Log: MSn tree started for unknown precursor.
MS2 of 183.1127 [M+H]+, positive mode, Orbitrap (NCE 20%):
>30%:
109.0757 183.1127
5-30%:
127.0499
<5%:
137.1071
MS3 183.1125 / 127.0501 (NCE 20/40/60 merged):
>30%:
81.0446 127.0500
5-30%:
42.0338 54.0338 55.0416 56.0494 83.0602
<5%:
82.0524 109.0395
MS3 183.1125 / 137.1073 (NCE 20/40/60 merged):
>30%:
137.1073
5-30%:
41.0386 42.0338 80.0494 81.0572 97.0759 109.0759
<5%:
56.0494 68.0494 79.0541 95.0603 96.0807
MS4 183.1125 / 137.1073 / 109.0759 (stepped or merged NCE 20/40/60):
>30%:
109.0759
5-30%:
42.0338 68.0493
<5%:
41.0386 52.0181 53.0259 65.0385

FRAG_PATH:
C9H15N2O2+, minus C4H8 gives C5H7N2O2+
C9H15N2O2+, minus CH2O2 gives C8H13N2+, minus C2H4 gives C6H9N2+
- Assigned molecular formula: C9H14N2O2
- In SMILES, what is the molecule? Cc1n[nH]c(C)c1CC(C)C(=O)O
